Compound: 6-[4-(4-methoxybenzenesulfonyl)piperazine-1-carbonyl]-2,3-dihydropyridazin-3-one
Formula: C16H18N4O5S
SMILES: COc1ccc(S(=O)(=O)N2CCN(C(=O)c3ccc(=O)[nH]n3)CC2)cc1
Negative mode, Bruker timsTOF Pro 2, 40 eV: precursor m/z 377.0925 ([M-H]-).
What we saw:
[164.046,100]
[186.023,64]
[95.026,38]
[108.022,35]
[170.999,25]
[155.989,18]
[92.027,15]
[107.038,11]
CCS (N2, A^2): 179.9
